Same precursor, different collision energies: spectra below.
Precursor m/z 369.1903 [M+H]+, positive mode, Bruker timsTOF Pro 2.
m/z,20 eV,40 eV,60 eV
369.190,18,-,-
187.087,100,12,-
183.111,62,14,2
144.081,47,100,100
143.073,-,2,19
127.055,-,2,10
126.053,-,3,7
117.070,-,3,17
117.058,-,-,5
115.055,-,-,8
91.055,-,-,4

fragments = 187.087 C11H11N2O+, 183.111 C7H14F3N2+, 127.055 C10H7+
formula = C18H23F3N4O
smiles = CC1CN(C(=O)NCCc2cc3ccccc3[nH]2)CCN1CC(F)(F)F
